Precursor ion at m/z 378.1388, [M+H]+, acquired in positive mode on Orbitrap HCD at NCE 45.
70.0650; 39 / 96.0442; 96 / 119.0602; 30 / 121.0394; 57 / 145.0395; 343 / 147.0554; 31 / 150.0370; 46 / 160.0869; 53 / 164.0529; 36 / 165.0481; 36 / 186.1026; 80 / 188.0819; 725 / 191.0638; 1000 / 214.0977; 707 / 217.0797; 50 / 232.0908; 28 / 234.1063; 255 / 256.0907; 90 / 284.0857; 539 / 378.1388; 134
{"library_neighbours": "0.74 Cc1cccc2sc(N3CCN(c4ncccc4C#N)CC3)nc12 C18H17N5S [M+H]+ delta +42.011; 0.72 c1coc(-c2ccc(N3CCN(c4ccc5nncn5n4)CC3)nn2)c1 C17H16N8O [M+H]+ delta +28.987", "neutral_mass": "377.1310", "formula": "C20H19N5OS", "smiles": "Cc1cccc2sc(N3CCN(c4cc(=O)n5ccccc5n4)CC3)nc12", "name": "2-[4-(4-methyl-1,3-benzothiazol-2-yl)piperazin-1-yl]-4H-pyrido[1,2-a]pyrimidin-4-one"}
